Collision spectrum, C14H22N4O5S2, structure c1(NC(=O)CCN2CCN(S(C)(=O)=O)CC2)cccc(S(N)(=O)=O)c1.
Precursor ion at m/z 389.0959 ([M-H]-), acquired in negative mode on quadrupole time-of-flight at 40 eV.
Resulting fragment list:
abundant [above 30% of base peak]: 163.055 [C5H11N2O2S-], 171.024, 225.034 [C9H9N2O3S-], 311.118 [C13H19N4O3S-]. less abundant [5-30%]: 93.997 [CH4NO2S-], 107.062 [C6H7N2-], 197.002 [C7H5N2O3S-], 389.095 [C14H21N4O5S2-].
